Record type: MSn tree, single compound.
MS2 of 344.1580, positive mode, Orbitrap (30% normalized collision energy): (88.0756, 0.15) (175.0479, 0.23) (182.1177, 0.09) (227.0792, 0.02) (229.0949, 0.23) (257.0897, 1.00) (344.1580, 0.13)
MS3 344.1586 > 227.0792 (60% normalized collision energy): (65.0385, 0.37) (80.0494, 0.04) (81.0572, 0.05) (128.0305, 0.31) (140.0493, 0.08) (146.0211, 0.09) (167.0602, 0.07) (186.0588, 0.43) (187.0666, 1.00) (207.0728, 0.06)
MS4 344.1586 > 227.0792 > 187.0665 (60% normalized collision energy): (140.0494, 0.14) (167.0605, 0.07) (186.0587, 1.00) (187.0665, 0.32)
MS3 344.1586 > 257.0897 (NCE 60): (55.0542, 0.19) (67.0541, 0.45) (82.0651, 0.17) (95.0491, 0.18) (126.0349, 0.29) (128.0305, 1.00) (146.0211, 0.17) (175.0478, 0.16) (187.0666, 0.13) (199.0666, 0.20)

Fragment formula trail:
C16H21F3N3O2+ -(C5H11NO2)-> C11H10F3N2+ -(F2H2)-> C11H8FN2+
C16H21F3N3O2+ -(C4H9NO)-> C12H12F3N2O+
ADDUCT: [M+H]+
FORMULA: C16H20F3N3O2
SMILES: O=C(C1CCN(c2ncccc2C(F)(F)F)CC1)N1CCOCC1
